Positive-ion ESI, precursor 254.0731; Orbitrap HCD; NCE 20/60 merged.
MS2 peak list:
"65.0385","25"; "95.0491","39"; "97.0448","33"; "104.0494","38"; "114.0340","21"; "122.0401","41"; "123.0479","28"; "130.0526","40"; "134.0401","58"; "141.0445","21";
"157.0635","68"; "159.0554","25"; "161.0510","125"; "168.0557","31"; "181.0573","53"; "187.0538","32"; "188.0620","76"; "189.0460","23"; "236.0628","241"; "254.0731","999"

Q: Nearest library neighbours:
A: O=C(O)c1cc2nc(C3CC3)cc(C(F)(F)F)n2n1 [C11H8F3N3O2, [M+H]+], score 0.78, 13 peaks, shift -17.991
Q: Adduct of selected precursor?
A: [M+H]+
Q: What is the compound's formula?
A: C11H9F2N3O2
Q: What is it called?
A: 5-cyclopropyl-7-(difluoromethyl)pyrazolo[1,5-a]pyrimidine-3-carboxylic acid
Q: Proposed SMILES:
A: O=C(O)c1cnn2c(C(F)F)cc(C3CC3)nc12
